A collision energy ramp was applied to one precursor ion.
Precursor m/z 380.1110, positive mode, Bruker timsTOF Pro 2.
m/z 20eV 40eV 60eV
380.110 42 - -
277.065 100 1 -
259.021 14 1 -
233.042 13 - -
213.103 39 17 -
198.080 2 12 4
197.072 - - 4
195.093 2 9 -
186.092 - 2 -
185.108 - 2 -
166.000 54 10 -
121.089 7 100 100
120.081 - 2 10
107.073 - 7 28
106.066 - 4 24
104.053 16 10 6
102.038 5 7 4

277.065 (C13H13N2O3S+) rules the low-energy spectrum, and 121.089 (C8H11N+) rules the high-energy one.
The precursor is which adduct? [M+H]+. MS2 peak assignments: 277.065 C13H13N2O3S+; 213.103 C13H13N2O+; 198.080 C12H10N2O+; 166.000 C4H8NO2S2+; 121.089 C8H11N+; 120.081 C8H10N+; 107.073 C7H9N+; 106.066 C7H8N+. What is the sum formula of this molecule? C17H21N3O3S2. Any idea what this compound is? N-(3,5-dimethylphenyl)-4-(thiomorpholine-4-sulfonyl)-1H-pyrrole-2-carboxamide. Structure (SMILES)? N1(S(=O)(=O)c2c[nH]c(C(=O)Nc3cc(C)cc(C)c3)c2)CCSCC1.
